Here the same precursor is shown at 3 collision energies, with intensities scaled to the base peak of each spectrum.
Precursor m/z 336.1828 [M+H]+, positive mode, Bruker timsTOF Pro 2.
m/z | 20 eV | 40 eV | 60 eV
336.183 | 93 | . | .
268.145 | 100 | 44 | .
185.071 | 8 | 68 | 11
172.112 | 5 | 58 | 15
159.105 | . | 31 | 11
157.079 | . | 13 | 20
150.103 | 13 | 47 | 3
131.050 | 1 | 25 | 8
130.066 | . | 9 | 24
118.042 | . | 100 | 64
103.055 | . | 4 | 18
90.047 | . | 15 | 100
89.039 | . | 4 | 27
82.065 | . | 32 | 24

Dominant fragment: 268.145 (C16H18N3O+) at low energy, 90.047 (C7H6+) at high energy.
Determine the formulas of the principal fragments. 268.145 C16H18N3O+, 185.071 C11H9N2O+, 172.112 C12H14N+, 159.105 C11H13N+, 150.103 C8H12N3+, 131.050 C9H7O+, 130.066 C9H8N+, 118.042 C6H4N3+. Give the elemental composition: C19H21N5O. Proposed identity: 1-[(1-{4-[(1H-imidazol-1-yl)methyl]benzoyl}pyrrolidin-2-yl)methyl]-1H-pyrazole. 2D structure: O=C(c1ccc(Cn2ccnc2)cc1)N1CCCC1Cn1cccn1.
